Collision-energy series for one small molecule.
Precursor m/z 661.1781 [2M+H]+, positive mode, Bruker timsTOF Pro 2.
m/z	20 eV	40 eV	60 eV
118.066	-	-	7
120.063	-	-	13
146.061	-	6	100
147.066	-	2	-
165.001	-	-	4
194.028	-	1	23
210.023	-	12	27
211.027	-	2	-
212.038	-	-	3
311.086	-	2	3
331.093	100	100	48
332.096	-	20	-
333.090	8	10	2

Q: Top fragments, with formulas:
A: 146.061 C9H8NO+, 120.063 C5H8F2N+
Q: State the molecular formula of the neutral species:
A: C14H16F2N2O3S
Q: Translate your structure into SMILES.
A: C1CC1N(CC(F)F)S(=O)(=O)c1ccc2c(c1)C(=O)NCC2
